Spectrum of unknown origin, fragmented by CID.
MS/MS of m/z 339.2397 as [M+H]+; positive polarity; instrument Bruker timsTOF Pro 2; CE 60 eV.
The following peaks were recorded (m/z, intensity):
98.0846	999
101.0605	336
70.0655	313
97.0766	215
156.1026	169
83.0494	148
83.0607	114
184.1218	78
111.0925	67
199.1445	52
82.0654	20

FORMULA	C17H30N4O3
SMILES	C1C(c2nc(C)no2)N(C)CCN1CCCCC(=O)OC(C)(C)C
